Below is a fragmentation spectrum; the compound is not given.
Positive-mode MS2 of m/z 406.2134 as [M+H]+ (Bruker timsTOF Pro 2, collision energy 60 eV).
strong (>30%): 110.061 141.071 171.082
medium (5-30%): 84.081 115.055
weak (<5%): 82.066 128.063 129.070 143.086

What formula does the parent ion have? C24H28N3O3+
Dominant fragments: 171.082 C12H11O+; 141.071 C11H9+; 115.055 C9H7+; 110.061 C6H8NO+; 84.081 C5H10N+
Assign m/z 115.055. C9H7+
Single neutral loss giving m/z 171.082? C12H17N3O2
What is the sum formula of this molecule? C24H27N3O3
Functional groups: methoxy, urea, benzene ring, pyridine, piperidine
Which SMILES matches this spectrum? COc1ccc2ccccc2c1CNC(=O)N1CCC(Oc2ccncc2C)CC1
